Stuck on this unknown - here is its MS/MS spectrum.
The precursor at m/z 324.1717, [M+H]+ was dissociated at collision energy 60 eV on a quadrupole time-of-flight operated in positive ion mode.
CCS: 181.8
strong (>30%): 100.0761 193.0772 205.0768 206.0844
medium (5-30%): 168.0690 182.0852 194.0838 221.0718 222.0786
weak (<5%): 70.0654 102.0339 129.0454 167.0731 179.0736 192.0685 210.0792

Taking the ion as [M+H]+, the neutral mass is 324.1717 - 1.0073 = 323.1644 Da.
Even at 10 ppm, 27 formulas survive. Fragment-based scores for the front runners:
C19H21N3O2 +3.2 ppm, 100%
C11H22F5N3O2 +3.7 ppm, 67%
C11H25N5O4S +5.3 ppm, 98%
C12H18FN9O +8.0 ppm, 96%
Candidate C19H21N3O2 preferred (+3.2 ppm, RDBE 11); candidates such as C11H25N5O4S achieve the same coverage only with more heteroatom kinds.
Product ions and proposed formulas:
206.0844 C14H10N2+, loss of C5H12NO2
205.0768 C14H9N2+, loss of C5H13NO2
194.0838 C13H10N2+, loss of C6H12NO2
193.0772 C13H9N2+, loss of C6H13NO2
100.0761 C5H10NO+, loss of C14H12N2O; methylene-morpholinium
Structural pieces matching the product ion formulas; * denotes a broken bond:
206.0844 *Cc1nc2ccccc2n1-c1ccc(*)cc1
205.0768 *Cc1nc2ccccc2n1-c1ccc(*)cc1
194.0838 *c1ccc(-n2c(*)nc3ccccc32)cc1
193.0772 *c1ccc(-n2c(*)nc3ccccc32)cc1
Verdict: COc1ccc(-n2c(CN3CCOCC3)nc3ccccc32)cc1 (formula C19H21N3O2).
